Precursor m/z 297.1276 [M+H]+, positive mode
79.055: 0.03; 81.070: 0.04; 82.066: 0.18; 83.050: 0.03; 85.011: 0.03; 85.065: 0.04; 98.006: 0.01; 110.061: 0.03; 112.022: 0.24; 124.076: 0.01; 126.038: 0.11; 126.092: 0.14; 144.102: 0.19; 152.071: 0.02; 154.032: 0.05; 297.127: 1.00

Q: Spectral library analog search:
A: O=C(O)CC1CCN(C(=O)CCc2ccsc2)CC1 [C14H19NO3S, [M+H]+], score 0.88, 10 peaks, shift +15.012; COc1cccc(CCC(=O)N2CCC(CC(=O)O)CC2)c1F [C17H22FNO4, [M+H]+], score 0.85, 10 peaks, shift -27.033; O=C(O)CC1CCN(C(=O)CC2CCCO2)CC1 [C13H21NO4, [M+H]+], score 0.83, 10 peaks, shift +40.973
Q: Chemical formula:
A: C14H20N2O3S
Q: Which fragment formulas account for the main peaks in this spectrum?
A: 144.102 C7H14NO2+; 112.022 C5H6NS+; 82.066 C5H8N+
Q: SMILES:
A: Cc1ncsc1CCC(=O)N1CCC(CC(=O)O)CC1
Q: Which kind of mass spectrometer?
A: Bruker timsTOF Pro 2
Q: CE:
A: stepped 20/40/60 eV
